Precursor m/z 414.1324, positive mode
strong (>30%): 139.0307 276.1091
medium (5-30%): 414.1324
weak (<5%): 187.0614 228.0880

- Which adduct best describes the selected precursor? [M+H]+
- Which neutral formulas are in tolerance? C20H20ClN5O3 (-0.8 ppm), C15H29Cl2N5S2 (+2.4 ppm), C18H25ClN3O4P (-4.8 ppm); 87 CHNOPSFCl formulas within 5 ppm
- Which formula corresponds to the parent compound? C20H20ClN5O3
- Proposed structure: CC(c1ccccc1Cl)N1CCN(c2cc3nc[nH]c(=O)c3cc2[N+](=O)[O-])CC1
- MS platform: Orbitrap ID-X
- Energy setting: NCE 20
